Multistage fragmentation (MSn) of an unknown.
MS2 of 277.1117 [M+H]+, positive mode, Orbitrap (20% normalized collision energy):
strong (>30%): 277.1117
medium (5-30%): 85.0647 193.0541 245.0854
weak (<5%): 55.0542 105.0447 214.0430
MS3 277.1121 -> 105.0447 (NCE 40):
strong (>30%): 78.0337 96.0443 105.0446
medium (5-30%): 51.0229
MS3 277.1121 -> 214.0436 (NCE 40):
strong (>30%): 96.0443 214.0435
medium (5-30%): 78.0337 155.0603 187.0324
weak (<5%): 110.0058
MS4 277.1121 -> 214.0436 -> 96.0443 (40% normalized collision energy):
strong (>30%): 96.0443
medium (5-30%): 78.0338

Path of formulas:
C13H17N4OS+ -(C2H9NO)-> C11H8N3S+
Formula: C13H16N4OS
Smiles: COC1CC(N(C)c2nnc(-c3ccccn3)s2)C1
